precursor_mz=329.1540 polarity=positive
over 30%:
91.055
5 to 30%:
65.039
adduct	[M+H]+
neutral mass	328.1457
formula	C15H24N2O4S
smiles	Cc1ccc(S(=O)(=O)NC(CC(C)C)C(=O)NCCO)cc1
instrument	Bruker timsTOF Pro 2
collision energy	60 eV
ccs	177.9
